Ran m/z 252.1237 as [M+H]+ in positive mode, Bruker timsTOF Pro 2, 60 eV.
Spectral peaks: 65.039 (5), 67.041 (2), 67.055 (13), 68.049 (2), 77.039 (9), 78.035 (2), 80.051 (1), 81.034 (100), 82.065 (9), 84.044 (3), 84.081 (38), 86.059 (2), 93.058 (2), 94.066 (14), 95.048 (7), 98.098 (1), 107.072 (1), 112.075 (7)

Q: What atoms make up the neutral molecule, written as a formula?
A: C13H17NO4
Q: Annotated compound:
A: 1-[3-(furan-2-yl)propanoyl]piperidine-4-carboxylic acid
Q: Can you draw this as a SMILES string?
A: O=C(O)C1CCN(C(=O)CCc2ccco2)CC1
